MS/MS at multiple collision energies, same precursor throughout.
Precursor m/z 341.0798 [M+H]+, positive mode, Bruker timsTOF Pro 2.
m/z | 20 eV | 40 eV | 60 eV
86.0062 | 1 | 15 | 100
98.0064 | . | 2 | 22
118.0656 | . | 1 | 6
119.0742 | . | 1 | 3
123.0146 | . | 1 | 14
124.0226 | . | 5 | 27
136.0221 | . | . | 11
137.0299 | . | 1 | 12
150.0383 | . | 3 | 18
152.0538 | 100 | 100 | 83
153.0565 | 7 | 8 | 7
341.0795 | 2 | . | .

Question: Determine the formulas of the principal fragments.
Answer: 137.0299 C7H7NS+; 98.0064 C4H4NS+; 86.0062 C3H4NS+
Question: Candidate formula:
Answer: C15H17FN2O2S2
Question: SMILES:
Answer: Cc1cc(F)cc(S(=O)(=O)NC2(c3nccs3)CCCC2)c1
